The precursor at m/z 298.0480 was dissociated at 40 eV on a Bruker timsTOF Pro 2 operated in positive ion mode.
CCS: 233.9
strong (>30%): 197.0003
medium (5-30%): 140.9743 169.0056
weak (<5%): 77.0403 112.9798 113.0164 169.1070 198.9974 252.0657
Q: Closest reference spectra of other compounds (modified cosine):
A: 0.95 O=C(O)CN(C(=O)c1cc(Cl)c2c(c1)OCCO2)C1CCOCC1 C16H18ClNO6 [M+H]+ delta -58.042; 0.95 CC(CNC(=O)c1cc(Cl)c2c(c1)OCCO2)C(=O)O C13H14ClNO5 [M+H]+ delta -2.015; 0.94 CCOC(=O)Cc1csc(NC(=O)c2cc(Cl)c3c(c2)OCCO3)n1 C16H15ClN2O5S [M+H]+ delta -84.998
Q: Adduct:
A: [M+H]+
Q: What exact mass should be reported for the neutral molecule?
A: 297.0404
Q: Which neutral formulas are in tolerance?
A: C13H12ClNO5 (+1.1 ppm), C11H8F5NO3 (-5.8 ppm), C9H16NO6PS (-9.7 ppm); 57 CHNOPSFCl formulas within 10 ppm
Q: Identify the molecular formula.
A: C13H12ClNO5
Q: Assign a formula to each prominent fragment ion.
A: 197.0003 C9H6ClO3+, 169.0056 C8H6ClO2+, 140.9743 C6H2ClO2+, 113.0164 C6H6Cl+
Q: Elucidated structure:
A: O=C(NC1(C(=O)O)CC1)c1cc(Cl)c2c(c1)OCCO2
